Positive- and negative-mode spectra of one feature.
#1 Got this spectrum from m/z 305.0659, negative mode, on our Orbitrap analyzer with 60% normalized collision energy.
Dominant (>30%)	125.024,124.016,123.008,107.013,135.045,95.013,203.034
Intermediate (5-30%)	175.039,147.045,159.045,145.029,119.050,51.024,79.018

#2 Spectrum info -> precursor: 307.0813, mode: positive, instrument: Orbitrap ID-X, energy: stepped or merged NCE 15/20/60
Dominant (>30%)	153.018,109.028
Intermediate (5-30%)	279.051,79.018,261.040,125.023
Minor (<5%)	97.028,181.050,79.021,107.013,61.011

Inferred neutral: 306.0732 from 305.0659 as [M-H]-, 306.0740 from 307.0813 as [M+H]+
{"formula": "C15H14O7", "fragments": "from the [M-H]- precursor, 135.045 C8H7O2-; 125.024 C6H5O3-; 124.016 C6H4O3-; 123.008 C6H3O3-; 107.013 C6H3O2-", "smiles": "CCOC(=O)c1ccc(CC(=O)c2ccc(O)c(O)c2O)o1"}
